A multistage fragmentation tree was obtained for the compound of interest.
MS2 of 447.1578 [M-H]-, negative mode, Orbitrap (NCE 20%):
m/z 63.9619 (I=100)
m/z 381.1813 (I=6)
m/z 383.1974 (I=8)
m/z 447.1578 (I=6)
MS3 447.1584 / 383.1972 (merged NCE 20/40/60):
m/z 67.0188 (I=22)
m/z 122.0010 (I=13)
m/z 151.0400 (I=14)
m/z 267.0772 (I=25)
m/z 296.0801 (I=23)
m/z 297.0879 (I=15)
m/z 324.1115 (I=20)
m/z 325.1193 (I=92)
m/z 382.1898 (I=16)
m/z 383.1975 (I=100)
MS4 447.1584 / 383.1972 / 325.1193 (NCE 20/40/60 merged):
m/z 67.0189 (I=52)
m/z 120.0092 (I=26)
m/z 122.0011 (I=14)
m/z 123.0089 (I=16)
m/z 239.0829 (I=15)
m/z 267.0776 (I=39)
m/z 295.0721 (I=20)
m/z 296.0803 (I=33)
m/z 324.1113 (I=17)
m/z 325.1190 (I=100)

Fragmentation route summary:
C22H27N2O6S-, minus O2S gives C22H27N2O4-, minus C4H10 gives C18H17N2O4-
{"formula": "C22H28N2O6S", "smiles": "c1cc(NC(=O)c2cc(OCC)c(OCC)c(OCC)c2)ccc1N1CCCS1(=O)=O"}
